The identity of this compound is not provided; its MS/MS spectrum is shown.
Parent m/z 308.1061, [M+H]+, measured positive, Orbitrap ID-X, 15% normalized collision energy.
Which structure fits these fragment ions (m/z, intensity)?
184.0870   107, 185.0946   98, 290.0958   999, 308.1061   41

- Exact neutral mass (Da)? 307.0991
- What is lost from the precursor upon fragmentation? H2O (water) to 290.0958
- Predicted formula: C14H17N3O3S
- RDB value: 8
- Candidate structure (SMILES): O=S(=O)(NCC(O)c1ccc(-n2cccn2)cc1)C1CC1
